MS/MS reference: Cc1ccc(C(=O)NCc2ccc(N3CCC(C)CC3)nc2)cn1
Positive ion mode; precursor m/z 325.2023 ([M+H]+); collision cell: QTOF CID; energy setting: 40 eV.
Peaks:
over 30%:
189.139
5 to 30%:
325.203 255.124 149.071 323.186
up to 5%:
137.071 119.061 107.061 281.140 204.150 120.045 177.139 187.123 295.154
CCS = 189.8
